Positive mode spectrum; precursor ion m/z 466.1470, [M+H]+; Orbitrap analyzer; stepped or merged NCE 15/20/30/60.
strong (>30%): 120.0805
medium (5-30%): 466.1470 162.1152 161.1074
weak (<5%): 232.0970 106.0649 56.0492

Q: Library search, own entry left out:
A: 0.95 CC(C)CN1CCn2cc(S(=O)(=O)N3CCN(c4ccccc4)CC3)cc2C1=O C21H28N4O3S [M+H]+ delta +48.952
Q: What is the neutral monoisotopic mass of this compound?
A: 465.1392
Q: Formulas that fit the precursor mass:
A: C13H26ClF6N5O2S (-0.6 ppm), C21H27N3O5S2 (+1.1 ppm), C24H26F3NOS2 (-2.3 ppm), C18H20FN7O7 (-2.4 ppm), C16H27F4N3O4S2 (+3.9 ppm); 134 CHNOPSFCl formulas within 5 ppm
Q: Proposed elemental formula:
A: C21H27N3O5S2
Q: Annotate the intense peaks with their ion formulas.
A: 162.1152 C10H14N2+; 161.1074 C10H13N2+; 120.0805 C8H10N+
Q: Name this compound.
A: 4-(1,1-dioxido-1,2-thiazinan-2-yl)-2-[(4-phenyl-1-piperazinyl)sulfonyl]phenyl methyl ether
Q: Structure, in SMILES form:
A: COc1ccc(N2CCCCS2(=O)=O)cc1S(=O)(=O)N1CCN(c2ccccc2)CC1
